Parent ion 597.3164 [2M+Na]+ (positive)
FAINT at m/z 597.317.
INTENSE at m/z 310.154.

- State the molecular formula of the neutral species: C16H21N3O2
- What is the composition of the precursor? C32H42N6NaO4+
- Instrument: Bruker timsTOF Pro 2
- Collision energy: stepped 20/40/60 eV
- CCS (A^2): 257.9
